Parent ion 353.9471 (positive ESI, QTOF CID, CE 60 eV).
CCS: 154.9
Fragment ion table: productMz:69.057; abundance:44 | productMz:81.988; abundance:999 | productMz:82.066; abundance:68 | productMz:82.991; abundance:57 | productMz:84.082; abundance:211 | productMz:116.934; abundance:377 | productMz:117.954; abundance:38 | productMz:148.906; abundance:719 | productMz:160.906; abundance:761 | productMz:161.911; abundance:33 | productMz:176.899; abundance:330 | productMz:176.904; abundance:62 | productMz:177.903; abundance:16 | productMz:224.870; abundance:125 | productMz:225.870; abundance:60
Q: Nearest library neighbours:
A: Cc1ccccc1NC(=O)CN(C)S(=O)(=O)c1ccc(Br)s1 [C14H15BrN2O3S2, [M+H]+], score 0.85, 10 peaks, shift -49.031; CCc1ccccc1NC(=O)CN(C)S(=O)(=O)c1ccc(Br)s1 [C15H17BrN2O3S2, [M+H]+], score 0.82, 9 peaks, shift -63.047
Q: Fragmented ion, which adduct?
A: [M+H]+
Q: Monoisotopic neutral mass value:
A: 352.9391
Q: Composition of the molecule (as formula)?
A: C10H12BrNO4S2
Q: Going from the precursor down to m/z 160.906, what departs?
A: C6H11NO4S
Q: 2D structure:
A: CC1CCC(C(=O)O)N1S(=O)(=O)c1sccc1Br
